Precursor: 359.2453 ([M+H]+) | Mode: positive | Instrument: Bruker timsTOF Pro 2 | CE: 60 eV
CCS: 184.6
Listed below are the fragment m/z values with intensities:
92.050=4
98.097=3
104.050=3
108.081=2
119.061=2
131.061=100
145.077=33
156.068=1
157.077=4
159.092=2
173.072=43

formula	C20H30N4O2
smiles	CC1CN(C(C)(C)CNC(=O)CCc2nc3ccccc3[nH]2)CC(C)O1
name	3-(1H-1,3-benzodiazol-2-yl)-N-[2-(2,6-dimethylmorpholin-4-yl)-2-methylpropyl]propanamide
